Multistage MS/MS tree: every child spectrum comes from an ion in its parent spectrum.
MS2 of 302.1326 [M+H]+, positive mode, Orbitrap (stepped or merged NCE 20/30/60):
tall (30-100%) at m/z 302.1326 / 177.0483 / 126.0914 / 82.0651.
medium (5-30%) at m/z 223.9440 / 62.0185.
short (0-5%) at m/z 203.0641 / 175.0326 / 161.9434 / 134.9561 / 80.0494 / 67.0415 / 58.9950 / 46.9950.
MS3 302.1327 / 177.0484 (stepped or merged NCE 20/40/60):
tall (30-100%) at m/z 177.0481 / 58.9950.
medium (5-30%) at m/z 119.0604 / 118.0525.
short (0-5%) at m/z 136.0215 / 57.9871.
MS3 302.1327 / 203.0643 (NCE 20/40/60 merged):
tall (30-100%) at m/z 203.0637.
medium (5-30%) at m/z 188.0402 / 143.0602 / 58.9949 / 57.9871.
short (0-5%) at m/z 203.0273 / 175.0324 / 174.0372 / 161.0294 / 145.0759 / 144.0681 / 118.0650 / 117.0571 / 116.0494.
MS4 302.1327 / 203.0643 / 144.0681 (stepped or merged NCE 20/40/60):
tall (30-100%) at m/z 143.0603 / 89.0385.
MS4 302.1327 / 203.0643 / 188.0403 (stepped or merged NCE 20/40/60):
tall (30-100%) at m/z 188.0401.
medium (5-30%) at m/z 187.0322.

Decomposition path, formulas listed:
C16H20N3OS+, minus C7H11NO gives C9H9N2S+
C16H20N3OS+, minus C5H9NO gives C11H11N2S+, minus CH3 gives C10H8N2S+
Formula	C16H19N3OS
Smiles	O=C(CCC1CCNC1)Nc1ccc(-c2nccs2)cc1
